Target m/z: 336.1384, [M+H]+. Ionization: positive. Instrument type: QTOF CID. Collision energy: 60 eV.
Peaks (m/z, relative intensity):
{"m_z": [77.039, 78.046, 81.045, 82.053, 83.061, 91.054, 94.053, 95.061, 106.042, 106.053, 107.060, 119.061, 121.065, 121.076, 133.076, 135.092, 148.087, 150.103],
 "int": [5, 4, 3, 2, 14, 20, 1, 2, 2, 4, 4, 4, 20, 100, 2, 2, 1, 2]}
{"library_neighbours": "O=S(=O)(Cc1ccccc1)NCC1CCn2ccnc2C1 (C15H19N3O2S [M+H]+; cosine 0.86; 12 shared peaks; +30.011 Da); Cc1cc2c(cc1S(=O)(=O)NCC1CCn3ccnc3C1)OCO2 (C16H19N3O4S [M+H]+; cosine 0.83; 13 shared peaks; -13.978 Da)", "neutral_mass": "335.1304", "candidate_formulas": "C16H21N3O3S (+2.3 ppm), C21H18FNO2 (-3.1 ppm), C17H22NO4P (+7.4 ppm), C13H23Cl2N5O (+9.4 ppm); 60 CHNOPSFCl formulas within 10 ppm", "formula": "C16H21N3O3S", "diagnostic_ions": "91.054 = benzyl/tropylium, 77.039 = phenyl", "smiles": "c1cn2c(n1)CC(CNS(=O)(=O)Cc1cccc(OC)c1)CC2", "name": "N-({5H,6H,7H,8H-imidazo[1,2-a]pyridin-7-yl}methyl)-1-(3-methoxyphenyl)methanesulfonamide"}
